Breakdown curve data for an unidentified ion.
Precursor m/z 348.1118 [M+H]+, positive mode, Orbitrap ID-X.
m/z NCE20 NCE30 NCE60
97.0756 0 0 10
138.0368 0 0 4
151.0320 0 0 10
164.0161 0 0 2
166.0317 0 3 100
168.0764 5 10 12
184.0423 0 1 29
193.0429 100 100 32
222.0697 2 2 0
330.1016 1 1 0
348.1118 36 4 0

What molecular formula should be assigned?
C15H17N5O3S
Putative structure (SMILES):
Cc1sc2nc(CN3CCN4C(=O)NC(=O)C4C3)[nH]c(=O)c2c1C
